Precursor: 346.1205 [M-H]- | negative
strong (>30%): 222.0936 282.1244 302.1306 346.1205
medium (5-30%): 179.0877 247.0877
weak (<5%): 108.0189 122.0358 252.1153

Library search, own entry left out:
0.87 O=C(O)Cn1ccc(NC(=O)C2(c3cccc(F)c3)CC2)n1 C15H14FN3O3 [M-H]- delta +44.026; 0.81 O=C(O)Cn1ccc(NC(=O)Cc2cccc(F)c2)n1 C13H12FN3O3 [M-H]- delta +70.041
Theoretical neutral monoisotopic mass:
347.1281
Candidate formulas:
C17H18FN3O4 (-1.0 ppm), C9H20ClF2N7O3 (-1.9 ppm), C18H19F2N3S (+2.9 ppm), C9H25N5O5S2 (-5.6 ppm), C13H22N3O6P (+9.1 ppm); 76 CHNOPSFCl formulas within 10 ppm
What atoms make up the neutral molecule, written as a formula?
C17H18FN3O4
Losses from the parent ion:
CO2 (carbon dioxide) to 302.1306
Determine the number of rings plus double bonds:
10
Suggested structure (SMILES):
O=C(O)Cn1ccc(NC(=O)C2(c3cccc(F)c3)CCOCC2)n1
Instrument:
Bruker timsTOF Pro 2
Which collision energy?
20 eV
CCS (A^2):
198.3
